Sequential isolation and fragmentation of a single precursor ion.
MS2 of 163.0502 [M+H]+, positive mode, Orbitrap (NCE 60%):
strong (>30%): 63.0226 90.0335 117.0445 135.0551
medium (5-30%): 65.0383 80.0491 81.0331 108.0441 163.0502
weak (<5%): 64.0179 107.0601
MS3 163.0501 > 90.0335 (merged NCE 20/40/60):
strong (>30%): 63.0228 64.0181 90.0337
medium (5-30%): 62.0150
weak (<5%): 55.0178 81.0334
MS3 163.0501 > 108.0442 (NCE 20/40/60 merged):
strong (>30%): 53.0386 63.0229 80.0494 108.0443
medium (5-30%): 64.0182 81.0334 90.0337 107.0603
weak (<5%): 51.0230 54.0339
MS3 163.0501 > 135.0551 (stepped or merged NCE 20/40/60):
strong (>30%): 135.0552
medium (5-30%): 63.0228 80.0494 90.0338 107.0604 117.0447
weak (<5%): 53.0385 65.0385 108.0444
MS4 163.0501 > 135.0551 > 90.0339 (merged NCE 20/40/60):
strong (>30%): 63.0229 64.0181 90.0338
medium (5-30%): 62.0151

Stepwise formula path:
C8H7N2O2+ -(C2HNO)-> C6H6NO+
C8H7N2O2+ -(CO)-> C7H7N2O+ -(CH3NO)-> C6H4N+
- Determine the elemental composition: C8H6N2O2
- Molecular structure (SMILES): O=C(O)c1cccn2ccnc12
- Proposed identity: imidazo[1,2-a]pyridine-8-carboxylic acid
